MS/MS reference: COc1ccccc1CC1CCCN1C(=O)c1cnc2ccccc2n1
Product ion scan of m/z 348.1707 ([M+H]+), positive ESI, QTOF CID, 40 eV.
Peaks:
251.119 10; 190.123 12; 157.040 15; 145.076 16; 131.061 20; 129.045 100; 121.065 50; 91.055 37
CCS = 176.8
